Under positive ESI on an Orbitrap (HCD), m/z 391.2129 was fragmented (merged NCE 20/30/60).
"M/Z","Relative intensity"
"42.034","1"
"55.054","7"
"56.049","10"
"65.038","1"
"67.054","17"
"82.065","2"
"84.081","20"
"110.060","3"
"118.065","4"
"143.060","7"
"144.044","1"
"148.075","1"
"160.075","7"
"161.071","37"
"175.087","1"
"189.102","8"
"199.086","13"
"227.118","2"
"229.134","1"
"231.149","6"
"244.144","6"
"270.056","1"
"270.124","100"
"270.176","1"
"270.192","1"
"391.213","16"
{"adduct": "[M+H]+", "neutral_mass": "390.2056", "formula": "C23H26N4O2", "precursor_ion": "C23H27N4O2+", "smiles": "Cc1cc(C)cc(NC(=O)N2CCC(n3cnc4ccc(C)cc4c3=O)CC2)c1", "name": "N-(3,5-DIMETHYLPHENYL)-4-(6-METHYL-4-OXO-3,4-DIHYDROQUINAZOLIN-3-YL)PIPERIDINE-1-CARBOXAMIDE"}
